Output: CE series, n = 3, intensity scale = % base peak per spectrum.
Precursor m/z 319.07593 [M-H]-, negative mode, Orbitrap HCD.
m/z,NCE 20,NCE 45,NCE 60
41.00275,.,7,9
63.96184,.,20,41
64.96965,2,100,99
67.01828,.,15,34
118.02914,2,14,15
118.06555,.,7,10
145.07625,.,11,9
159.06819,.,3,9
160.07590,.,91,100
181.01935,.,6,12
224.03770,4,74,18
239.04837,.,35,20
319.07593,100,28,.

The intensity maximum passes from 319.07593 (C15H15N2O4S-) at low energy to 160.07590 (C10H10NO-) at high energy.
Question: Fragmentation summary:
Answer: 239.04837 C10H11N2O3S-, 224.03770 C10H10NO3S-, 181.01935 C8H7NO2S-, 160.07590 C10H10NO-, 118.06555 C8H8N-, 67.01828 C4H3O-, 64.96965 HO2S-, 63.96184 O2S-
Question: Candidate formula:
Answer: C15H16N2O4S
Question: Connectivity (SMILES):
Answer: C1CN(C(C)=O)c2ccc(S(=O)(=O)NCc3ccco3)cc21
